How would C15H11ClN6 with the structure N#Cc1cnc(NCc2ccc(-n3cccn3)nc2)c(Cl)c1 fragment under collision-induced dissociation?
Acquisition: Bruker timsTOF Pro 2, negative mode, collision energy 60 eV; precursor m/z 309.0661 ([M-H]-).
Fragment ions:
Tall	116.025
Medium	67.030; 89.015; 114.010
Short	65.014; 88.006; 101.015; 142.041; 193.053; 217.054; 244.062
